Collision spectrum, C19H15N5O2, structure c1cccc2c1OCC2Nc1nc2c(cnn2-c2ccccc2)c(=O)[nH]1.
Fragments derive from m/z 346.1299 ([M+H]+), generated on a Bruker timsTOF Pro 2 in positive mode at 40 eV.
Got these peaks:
mz 228.0886 abund 100 (C11H10N5O+)
mz 186.0667 abund 68
mz 211.0617 abund 42 (C11H7N4O+)
mz 158.0720 abund 35
mz 91.0550 abund 24 (C7H7+)
mz 183.0675 abund 7 (C10H7N4+)
mz 169.0408 abund 6
mz 185.0824 abund 6 (C10H9N4+)
mz 143.0614 abund 6
mz 144.0519 abund 5
mz 156.0572 abund 5
